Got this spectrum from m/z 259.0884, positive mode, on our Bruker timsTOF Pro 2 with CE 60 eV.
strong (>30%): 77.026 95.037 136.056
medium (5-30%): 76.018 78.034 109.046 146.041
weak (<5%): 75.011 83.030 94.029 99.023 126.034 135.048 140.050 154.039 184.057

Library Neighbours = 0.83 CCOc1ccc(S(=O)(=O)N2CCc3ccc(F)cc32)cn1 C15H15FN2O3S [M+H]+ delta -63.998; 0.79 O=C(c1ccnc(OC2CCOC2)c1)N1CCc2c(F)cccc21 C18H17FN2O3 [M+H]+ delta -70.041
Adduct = [M+H]+
Candidate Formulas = C11H12F2N2O3 (-1.8 ppm), C14H11FN2O2 (+2.6 ppm), C12H16FO3P (-3.8 ppm), C9H17F2O4P (-8.2 ppm); 27 CHNOPSFCl formulas within 10 ppm
Formula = C14H11FN2O2
Precursor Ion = C14H12FN2O2+
Fragments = 146.041 C9H5FN+; 136.056 C8H7FN+; 109.046 C7H6F+; 95.037 C5H5NO+; 77.026 C5H3N+
Groups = amide, benzene ring, pyridine, aryl fluoride
Name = 4-(6-fluoro-2,3-dihydro-1H-indole-1-carbonyl)-1,2-dihydropyridin-2-one
Smiles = C1CN(C(=O)c2cc[nH]c(=O)c2)c2cc(F)ccc21
